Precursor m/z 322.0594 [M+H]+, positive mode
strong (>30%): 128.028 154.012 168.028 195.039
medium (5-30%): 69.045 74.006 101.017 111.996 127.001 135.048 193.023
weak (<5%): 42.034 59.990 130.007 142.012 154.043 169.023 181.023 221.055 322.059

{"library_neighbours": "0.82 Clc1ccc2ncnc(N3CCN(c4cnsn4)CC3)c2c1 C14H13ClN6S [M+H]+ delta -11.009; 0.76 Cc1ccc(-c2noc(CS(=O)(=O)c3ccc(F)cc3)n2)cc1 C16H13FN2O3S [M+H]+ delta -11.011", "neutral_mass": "321.0518", "formula": "C13H12FN5S2", "fragments": "195.039 C9H8FN2S+, 193.023 C9H6FN2S+, 154.012 C7H5FNS+, 128.028 C4H6N3S+, 111.996 C3H2N3S+", "groups": "benzene ring; piperazine; thiazole; aryl fluoride", "smiles": "Fc1ccc2nc(N3CCN(c4cnsn4)CC3)sc2c1", "name": "6-fluoro-2-[4-(1,2,5-thiadiazol-3-yl)piperazin-1-yl]-1,3-benzothiazole", "instrument": "Orbitrap ID-X", "collision_energy": "NCE 60%"}
